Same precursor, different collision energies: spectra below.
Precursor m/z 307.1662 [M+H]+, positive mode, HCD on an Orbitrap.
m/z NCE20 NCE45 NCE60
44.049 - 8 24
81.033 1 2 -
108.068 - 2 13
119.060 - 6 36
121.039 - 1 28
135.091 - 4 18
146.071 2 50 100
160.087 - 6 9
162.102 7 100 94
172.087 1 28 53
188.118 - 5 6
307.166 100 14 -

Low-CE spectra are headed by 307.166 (C17H19N6+); high-CE spectra are headed by 146.071 (C8H8N3+).
- Determine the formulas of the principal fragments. 172.087 C10H10N3+; 162.102 C9H12N3+; 146.071 C8H8N3+; 135.091 C8H11N2+; 119.060 C7H7N2+; 108.068 C6H8N2+; 44.049 C2H6N+
- Molecular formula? C17H18N6
- Elucidated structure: N#Cc1ccc(N2CCN(c3ccc(C4CC4)nn3)CC2)nc1
